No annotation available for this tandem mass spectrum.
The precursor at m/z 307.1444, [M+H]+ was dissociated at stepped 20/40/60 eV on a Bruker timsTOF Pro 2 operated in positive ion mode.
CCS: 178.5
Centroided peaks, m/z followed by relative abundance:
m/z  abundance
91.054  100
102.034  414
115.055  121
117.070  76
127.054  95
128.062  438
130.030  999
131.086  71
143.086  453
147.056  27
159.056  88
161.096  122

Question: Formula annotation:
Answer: C19H18N2O2
Question: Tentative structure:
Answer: N#Cc1cccc(C(=O)NCC2CCOC2c2ccccc2)c1
Question: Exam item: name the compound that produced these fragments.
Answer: 3-cyano-N-{[(2S,3R)-2-phenyloxolan-3-yl]methyl}benzamide
